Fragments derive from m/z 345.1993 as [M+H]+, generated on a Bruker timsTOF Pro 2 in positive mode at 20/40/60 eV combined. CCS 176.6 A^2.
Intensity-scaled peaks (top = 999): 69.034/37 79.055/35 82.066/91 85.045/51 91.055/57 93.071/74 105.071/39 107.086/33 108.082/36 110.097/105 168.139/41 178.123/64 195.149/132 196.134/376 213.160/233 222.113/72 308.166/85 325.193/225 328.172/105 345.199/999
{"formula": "C17H26F2N2O3", "smiles": "NC(=O)C1CCOC1CC1CCN(C(=O)CC2CC(F)(F)C2)CC1"}
